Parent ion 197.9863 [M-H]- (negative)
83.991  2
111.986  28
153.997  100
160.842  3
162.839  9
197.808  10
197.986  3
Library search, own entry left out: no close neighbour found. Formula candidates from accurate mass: C5H7F2NOS2 (-0.7 ppm), C10H2ClN3 (-0.7 ppm), C7H5NO4S (-1.8 ppm). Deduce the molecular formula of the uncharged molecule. C7H5NO4S. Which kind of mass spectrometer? Orbitrap ID-X. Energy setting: 20% (normalized).
